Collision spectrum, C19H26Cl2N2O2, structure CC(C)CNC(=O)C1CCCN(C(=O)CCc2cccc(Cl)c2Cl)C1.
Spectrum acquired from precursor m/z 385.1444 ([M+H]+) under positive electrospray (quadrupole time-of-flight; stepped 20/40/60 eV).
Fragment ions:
moz = [84.0808, 112.0760, 156.1388, 167.1546, 172.9926, 185.1655, 311.0710, 312.0587, 385.1447]
ab = [79.8, 77.5, 11.8, 18.6, 22.2, 59.0, 14.5, 13.3, 100.0]
CCS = 183.5
